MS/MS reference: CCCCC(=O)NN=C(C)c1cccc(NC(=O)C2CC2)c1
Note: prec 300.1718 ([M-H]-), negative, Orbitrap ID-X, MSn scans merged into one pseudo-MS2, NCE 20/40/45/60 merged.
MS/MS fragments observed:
- s [>30%]: 117.0459; 185.0717; 201.1030; 300.1707
- m [5-30%]: 133.0771; 148.0876; 216.1137
- w [<5%]: 92.0506
